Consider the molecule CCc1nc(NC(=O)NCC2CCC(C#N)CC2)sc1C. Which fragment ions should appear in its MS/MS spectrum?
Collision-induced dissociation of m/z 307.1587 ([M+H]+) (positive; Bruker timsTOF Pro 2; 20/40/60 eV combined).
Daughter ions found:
W (0-5%) | 101.0424; 127.0330 [C5H7N2S+]
M (5-30%) | 169.0438 [C7H9N2OS+]; 128.0409 [C5H8N2S+]
S (30-100%) | 143.0645 [C6H11N2S+]; 307.1590 [C15H23N4OS+]
CCS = 183.9
